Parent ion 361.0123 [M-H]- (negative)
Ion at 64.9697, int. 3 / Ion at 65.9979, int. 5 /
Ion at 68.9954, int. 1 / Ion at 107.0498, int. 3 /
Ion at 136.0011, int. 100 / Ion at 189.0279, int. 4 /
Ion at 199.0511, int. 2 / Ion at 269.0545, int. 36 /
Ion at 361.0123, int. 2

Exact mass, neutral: 362.0184. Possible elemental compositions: C10H11ClN6O5S (-1.2 ppm), C10H4FN10O3P (+1.7 ppm), C17H4F2N6S (+2.6 ppm), C13H9F3N2O5S (+3.2 ppm), C9H8F2N8O2S2 (+4.4 ppm); 90 CHNOPSFCl formulas within 5 ppm. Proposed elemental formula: C13H9F3N2O5S. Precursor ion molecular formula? C13H8F3N2O5S-. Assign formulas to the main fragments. 136.0011 C4HF3NO-; 65.9979 C3NO-; 64.9697 HO2S-. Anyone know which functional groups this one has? sulfonamide; furan; trifluoromethyl. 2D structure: C(NS(=O)(=O)c1ccc(-c2cc(C(F)(F)F)on2)o1)c1ccco1. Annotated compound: N-[(FURAN-2-YL)METHYL]-5-[5-(TRIFLUOROMETHYL)-1,2-OXAZOL-3-YL]FURAN-2-SULFONAMIDE. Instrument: Orbitrap ID-X. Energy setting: NCE 30.
